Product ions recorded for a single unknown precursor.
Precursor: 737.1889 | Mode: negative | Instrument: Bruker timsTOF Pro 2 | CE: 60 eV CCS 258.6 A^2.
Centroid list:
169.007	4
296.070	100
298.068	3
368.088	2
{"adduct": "[2M-H]-", "formula": "C17H20ClNO6", "smiles": "c12c(Cl)cc(C(=O)N(CCC(=O)O)C3CCOCC3)cc1OCCO2"}
